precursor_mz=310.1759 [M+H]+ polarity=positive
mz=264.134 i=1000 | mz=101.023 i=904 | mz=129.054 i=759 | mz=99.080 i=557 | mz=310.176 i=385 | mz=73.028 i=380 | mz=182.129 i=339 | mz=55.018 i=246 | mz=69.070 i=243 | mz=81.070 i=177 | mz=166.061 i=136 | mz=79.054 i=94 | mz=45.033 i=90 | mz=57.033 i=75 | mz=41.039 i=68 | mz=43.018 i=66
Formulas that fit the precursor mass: C15H23N3O4 (-0.8 ppm), C9H24N7O3P (+2.6 ppm), C16H24FN3S (+3.6 ppm), C8H20F5N7 (-4.6 ppm); 9 CHNOPSFCl formulas within 5 ppm. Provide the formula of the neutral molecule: C15H23N3O4. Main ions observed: 264.134 C13H18N3O3+, 129.054 C6H9O3+, 101.023 C4H5O3+, 99.080 C6H11O+, 73.028 C3H5O2+. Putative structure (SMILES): O=C(CCC(=O)Nc1cnn(CC2CCOCC2)c1)OCC. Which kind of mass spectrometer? Orbitrap ID-X, MSn scans merged into one pseudo-MS2. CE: merged NCE 20/30/40/60.
